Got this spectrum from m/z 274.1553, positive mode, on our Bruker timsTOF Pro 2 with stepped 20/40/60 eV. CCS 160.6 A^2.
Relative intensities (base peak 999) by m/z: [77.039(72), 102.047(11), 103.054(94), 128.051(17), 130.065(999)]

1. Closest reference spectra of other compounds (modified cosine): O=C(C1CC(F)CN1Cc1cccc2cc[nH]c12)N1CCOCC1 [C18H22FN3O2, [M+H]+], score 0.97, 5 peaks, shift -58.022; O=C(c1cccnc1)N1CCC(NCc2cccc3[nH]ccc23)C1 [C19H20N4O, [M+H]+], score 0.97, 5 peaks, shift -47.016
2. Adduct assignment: [M+H]+
3. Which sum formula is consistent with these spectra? C15H19N3O2
4. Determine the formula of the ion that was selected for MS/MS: C15H20N3O2+
5. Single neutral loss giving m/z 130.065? C6H12N2O2
6. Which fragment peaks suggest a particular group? 77.039 = phenyl
7. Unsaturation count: 8
8. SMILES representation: CC1OCCN(Cc2cccc3cc[nH]c23)C1C(N)=O
